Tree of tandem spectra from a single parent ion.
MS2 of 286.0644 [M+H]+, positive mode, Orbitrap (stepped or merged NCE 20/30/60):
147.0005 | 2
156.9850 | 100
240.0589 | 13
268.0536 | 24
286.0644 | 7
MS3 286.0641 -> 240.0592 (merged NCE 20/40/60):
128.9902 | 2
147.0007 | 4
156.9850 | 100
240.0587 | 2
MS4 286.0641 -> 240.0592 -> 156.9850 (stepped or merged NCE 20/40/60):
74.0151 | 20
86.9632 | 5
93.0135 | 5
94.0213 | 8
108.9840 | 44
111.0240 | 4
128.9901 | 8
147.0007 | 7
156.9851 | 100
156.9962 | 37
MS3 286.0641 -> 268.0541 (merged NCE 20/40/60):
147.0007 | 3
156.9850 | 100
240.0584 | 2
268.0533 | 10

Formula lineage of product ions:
C13H14ClFNO3+ -(CH2O2)-> C12H12ClFNO+ -(C5H9N)-> C7H3ClFO+
C13H14ClFNO3+ -(H2O)-> C13H12ClFNO2+
Formula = C13H13ClFNO3
Smiles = c1ccc(Cl)c(C(=O)N2CCCC(C(=O)O)C2)c1F
